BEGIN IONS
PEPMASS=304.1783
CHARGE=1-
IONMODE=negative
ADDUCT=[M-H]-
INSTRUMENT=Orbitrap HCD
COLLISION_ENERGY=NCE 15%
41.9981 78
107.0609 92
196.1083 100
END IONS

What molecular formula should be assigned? C15H23N5O2. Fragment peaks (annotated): 196.1083 C9H14N3O2-, 107.0609 C6H7N2-, 41.9981 CNO-. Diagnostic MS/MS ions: 41.9981 = cyanate. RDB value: 7. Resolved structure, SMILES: CNC(=O)CN1CCC(NC(=O)Nc2ccnc(C)c2)CC1.
